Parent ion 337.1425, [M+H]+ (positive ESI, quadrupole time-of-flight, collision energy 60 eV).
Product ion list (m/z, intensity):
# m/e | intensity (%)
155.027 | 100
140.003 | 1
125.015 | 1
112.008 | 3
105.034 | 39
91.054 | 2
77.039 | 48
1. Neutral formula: C16H21ClN4O2
2. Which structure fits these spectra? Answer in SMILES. c1c(CN2CCN(C)C(c3nc(C)no3)C2)ccc(OC)c1Cl
3. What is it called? 4-[(3-chloro-4-methoxyphenyl)methyl]-1-methyl-2-(3-methyl-1,2,4-oxadiazol-5-yl)piperazine
